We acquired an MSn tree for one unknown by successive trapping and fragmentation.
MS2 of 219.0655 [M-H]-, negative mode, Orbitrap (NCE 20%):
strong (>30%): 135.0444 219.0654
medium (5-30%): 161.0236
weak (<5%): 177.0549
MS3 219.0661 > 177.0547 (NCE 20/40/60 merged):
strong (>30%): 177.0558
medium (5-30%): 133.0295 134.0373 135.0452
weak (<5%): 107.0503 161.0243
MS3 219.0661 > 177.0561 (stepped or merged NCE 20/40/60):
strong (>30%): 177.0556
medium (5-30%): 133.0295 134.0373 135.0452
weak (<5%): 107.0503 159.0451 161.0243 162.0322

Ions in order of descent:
C12H11O4- -(C2H2O)-> C10H9O3-
C12H11O4- -(C2H2O)-> C10H9O3-
Q: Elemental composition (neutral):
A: C12H12O4
Q: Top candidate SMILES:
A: CC(=O)C=C(O)C=Cc1ccc(O)c(O)c1
Q: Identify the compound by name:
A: hispolon
